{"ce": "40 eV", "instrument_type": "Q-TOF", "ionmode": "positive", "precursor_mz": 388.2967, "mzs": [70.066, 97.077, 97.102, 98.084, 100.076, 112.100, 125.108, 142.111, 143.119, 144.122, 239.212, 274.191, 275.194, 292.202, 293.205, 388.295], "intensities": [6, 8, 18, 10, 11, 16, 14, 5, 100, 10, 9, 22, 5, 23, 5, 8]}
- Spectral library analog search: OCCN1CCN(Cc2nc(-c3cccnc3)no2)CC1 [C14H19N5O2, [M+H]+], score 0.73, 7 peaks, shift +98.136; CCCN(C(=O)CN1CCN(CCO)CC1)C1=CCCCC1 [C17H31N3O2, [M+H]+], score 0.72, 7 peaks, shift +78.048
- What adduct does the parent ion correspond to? [M+H]+
- Proposed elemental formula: C23H37N3O2
- Note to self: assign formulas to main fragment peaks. 292.202 C16H26N3O2+, 274.191 C16H24N3O+, 143.119 C7H15N2O+
- Deduced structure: CCc1ccccc1NC(=O)CN1CCN(CCOC2CCCCC2C)CC1
